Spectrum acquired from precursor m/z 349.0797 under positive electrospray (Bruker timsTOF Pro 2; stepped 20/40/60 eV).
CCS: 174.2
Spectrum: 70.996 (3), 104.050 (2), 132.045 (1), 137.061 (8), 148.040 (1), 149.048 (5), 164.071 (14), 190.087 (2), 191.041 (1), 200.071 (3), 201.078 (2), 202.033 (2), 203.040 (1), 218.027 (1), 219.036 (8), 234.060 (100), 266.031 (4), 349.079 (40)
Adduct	[M+H]+
Neutral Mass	348.0715
Formula	C15H16N4O2S2
Smiles	COc1c(OC)cccc1-c1nc(CSc2nnc(C)[nH]2)cs1
